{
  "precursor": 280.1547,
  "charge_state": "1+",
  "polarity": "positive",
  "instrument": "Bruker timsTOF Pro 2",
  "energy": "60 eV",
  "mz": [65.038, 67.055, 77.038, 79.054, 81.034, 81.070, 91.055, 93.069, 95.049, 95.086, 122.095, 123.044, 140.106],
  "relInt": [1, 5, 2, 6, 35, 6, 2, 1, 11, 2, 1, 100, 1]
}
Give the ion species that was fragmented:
[M+H]+
Formulas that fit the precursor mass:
C15H21NO4 (+1.3 ppm), C9H22N5O3P (+5.0 ppm), C16H22FNS (+6.2 ppm); 12 CHNOPSFCl formulas within 10 ppm
So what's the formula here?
C15H21NO4
Which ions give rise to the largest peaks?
123.044 C7H7O2+; 95.049 C6H7O+; 81.070 C6H9+; 81.034 C5H5O+; 79.054 C6H7+; 67.055 C5H7+
Give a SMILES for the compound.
C1CCN(C(=O)c2cc(C)oc2C)C(CCC(=O)O)C1
Proper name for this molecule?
3-[1-(2,5-dimethylfuran-3-carbonyl)piperidin-2-yl]propanoic acid
